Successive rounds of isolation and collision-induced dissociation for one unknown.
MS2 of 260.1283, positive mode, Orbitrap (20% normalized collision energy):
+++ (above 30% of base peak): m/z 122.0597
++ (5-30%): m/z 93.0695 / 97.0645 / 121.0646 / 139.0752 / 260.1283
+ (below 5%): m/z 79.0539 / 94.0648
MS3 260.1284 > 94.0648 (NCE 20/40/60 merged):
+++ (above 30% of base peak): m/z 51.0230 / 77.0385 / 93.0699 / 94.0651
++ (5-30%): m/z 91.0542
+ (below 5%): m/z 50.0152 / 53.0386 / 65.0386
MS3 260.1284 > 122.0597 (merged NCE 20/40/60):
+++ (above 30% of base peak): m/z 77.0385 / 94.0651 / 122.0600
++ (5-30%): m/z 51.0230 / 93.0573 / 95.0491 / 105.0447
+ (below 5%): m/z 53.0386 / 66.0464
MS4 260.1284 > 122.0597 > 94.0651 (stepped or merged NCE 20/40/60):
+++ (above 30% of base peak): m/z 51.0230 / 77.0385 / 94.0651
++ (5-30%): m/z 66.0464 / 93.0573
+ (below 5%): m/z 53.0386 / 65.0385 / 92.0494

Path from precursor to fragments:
C15H18NO3+ -(C9H10O3)-> C6H8N+
C15H18NO3+ -(C8H10O2)-> C7H8NO+ -(CO)-> C6H8N+
What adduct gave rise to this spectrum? [M+H]+. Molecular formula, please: C15H17NO3. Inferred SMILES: CC=CC=CC(CC(=O)O)Nc1ccc(C=O)cc1.
